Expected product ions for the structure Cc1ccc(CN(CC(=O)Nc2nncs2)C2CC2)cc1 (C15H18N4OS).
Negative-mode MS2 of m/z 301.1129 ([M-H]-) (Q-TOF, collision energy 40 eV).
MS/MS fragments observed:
- 242.1303 100
- 214.0973 30
- 212.0823 23
- 146.0965 16 = C10H12N-
- 214.1014 9
- 113.9869 5
- 82.0177 5
- 243.1288 3
CCS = 177.6
